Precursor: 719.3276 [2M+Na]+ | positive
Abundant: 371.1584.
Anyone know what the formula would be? C18H24N2O5. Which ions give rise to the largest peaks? 371.1584 C18H24N2NaO5+. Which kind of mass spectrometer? Bruker timsTOF Pro 2. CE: 40 eV. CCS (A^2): 251.8.
